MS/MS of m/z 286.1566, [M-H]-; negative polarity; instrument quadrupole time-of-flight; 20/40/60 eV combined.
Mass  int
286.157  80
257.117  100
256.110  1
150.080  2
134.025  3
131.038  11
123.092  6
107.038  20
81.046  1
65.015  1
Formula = C16H21N3O2
Smiles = N(C(=O)c1cc(CC(C)C)n[nH]1)c1ccc(OCC)cc1
